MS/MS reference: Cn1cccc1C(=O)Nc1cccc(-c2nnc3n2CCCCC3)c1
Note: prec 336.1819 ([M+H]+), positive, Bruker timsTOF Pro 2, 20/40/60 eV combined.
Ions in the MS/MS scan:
+++ 30-100%: 255.125 [C14H15N4O+]; 336.183 [C19H22N5O+]. ++ 5-30%: 82.066 [C5H8N+]; 108.045 [C6H6NO+]; 145.040; 200.069 [C10H8N4O+]; 213.078 [C11H9N4O+]. + 0-5%: 199.062 [C10H7N4O+].
Ion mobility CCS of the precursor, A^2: 186.3
